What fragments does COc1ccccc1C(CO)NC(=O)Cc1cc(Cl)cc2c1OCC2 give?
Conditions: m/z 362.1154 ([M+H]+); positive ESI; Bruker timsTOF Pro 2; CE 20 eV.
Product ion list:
strong (>30%): 151.0761 [C9H11O2+] 212.0482 [C10H11ClNO2+]
medium (5-30%): 119.0497 [C8H7O+] 121.0653 [C8H9O+] 150.0920 [C9H12NO+] 167.0265 [C9H8ClO+]
weak (<5%): 91.0544 [C7H7+] 344.1057 [C19H19ClNO3+] 362.1161 [C19H21ClNO4+]
CCS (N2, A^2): 179.3
